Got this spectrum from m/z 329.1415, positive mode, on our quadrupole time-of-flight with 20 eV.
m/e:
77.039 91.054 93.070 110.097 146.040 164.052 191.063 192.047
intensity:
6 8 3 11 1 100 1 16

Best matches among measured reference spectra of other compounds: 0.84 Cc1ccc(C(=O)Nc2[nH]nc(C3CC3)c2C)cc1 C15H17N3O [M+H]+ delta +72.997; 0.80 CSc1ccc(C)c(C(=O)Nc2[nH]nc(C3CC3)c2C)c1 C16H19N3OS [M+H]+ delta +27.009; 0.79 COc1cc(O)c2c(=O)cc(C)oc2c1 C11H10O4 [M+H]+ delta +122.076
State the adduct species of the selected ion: [M+H]+
What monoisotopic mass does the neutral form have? 328.1336
Elemental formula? C17H17FN4O2
Characteristic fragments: 91.054 = benzyl/tropylium; 77.039 = phenyl
Proposed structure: C#CCCC1(CCNC(=O)CC2C(=O)Nc3c(F)cccc32)N=N1
